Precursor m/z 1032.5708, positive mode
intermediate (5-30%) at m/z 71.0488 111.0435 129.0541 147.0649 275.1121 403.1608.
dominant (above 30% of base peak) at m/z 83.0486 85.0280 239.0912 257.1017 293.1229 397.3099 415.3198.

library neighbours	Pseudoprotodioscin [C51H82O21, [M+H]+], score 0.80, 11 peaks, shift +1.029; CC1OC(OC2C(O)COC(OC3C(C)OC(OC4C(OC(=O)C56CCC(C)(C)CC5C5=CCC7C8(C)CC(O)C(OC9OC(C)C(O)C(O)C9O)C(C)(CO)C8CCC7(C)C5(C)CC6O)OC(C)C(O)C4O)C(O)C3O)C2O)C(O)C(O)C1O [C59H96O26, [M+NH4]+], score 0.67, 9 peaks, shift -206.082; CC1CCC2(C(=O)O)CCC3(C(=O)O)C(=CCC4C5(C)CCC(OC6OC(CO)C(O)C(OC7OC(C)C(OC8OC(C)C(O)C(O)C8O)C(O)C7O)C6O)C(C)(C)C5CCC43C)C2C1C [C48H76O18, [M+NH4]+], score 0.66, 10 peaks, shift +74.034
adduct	[M+NH4]+
neutral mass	1014.5399
formula	C51H82O20
class	Lipids and lipid-like molecules / Steroids and steroid derivatives
smiles	CC1CCC2(OC1)OC1CC3C4CC=C5CC(OC6OC(CO)C(OC7OC(C)C(OC8OC(C)C(O)C(O)C8O)C(O)C7O)C(O)C6OC6OC(C)C(O)C(O)C6O)CCC5(C)C4CCC3(C)C1C2C
name	Formosanin C
reported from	Paris polyphylla, Trachycarpus wagnerianus and 3 more
instrument	Orbitrap ID-X
collision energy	stepped or merged NCE 15/20/60
